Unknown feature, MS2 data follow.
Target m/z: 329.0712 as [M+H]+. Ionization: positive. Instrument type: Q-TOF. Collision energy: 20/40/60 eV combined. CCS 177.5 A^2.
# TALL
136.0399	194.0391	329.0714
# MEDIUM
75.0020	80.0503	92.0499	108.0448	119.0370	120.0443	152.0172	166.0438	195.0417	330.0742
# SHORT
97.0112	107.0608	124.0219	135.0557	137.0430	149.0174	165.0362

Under [M+H]+, neutral M equals 329.0712 - 1.0073 = 328.0639 Da.
Formula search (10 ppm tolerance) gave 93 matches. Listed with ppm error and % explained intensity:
C12H13FN4O4S -0.7 ppm, 94%
C13H17N2O4PS -2.3 ppm, 94%
C15H12N4O3S +2.8 ppm, 94%
Tied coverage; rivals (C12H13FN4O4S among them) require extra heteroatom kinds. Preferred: C15H12N4O3S, +2.8 ppm, RDBE 12.
Key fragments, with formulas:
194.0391 C8H8N3OS+, loss of C7H5NO2
166.0438 C7H8N3S+, loss of C8H5NO3
136.0399 C7H6NO2+, loss of C8H7N3OS
120.0443 C7H6NO+, loss of C8H7N3O2S
108.0448 C6H6NO+, loss of C9H7N3O2S
92.0499 C6H6N+, loss of C9H7N3O3S
80.0503 C5H6N+, loss of C10H7N3O3S
Pretty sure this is N-{5-[2-(furan-2-yl)ethenyl]-1,3,4-thiadiazol-2-yl}-6-methyl-4-oxo-1,4-dihydropyridine-3-carboxamide, C15H12N4O3S, SMILES Cc1cc(=O)c(C(=O)Nc2nnc(C=Cc3ccco3)s2)c[nH]1.
